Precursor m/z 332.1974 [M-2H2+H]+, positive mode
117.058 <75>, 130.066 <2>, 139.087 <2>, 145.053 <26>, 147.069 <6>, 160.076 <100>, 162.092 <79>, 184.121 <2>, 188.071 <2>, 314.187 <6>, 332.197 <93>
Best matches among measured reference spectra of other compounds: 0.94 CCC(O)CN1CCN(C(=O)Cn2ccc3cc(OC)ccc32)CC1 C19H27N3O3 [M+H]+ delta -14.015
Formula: C18H29N3O3
Main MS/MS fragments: 162.092 C10H12NO+; 160.076 C10H10NO+; 147.069 C9H9NO+; 145.053 C9H7NO+; 117.058 C8H7N+
In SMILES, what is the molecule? N(C)(C)C(=O)CC1(O)CCCN(Cc2c(C)cc(OC)nc2C)C1
Instrument: Bruker timsTOF Pro 2
Collision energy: 20/40/60 eV combined
Collision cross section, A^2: 174.6
